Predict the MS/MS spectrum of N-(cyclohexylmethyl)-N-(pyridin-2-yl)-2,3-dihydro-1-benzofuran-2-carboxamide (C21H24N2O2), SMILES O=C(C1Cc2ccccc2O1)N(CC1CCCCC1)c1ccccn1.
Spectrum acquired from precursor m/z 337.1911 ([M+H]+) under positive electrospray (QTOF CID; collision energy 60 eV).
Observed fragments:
x = [77.039, 78.034, 79.055, 80.050, 91.055, 95.061, 107.050, 107.061, 108.060, 119.051, 121.040, 134.048, 135.056, 147.056];
height = [6, 18, 4, 2, 57, 14, 15, 22, 2, 8, 2, 3, 100, 6];
CCS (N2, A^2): 186.5
